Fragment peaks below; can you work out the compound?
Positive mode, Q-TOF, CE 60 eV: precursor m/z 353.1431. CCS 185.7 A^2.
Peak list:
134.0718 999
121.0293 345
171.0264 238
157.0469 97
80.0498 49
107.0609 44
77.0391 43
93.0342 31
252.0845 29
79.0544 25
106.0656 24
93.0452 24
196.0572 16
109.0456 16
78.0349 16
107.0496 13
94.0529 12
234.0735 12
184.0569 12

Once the [M+H]+ adduct is accounted for, M = 353.1431 - 1.0073 = 352.1358 Da.
formula_candidates=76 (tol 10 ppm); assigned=C16H18F2N4O3; error=+3.2 ppm; rdbe=9
Consistent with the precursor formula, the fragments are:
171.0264 C8H5F2O2+, loss of C8H14N4O
134.0718 C7H8N3+, loss of C9H11F2NO3
107.0609 C6H7N2+, loss of C10H12F2N2O3
80.0498 C5H6N+, loss of C11H13F2N3O3
77.0391 C6H5+, loss of C10H14F2N4O3; phenyl
Q: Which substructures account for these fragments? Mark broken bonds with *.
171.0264 *C(=O)c1ccc(OC(F)F)cc1
134.0718 *Cc1nc2n(n1)CC(*)CC2
77.0391 *c1ccc(*)cc1
Hence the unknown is COCc1nc2n(n1)CC(NC(=O)c1ccc(OC(F)F)cc1)CC2, corresponding to C16H18F2N4O3.
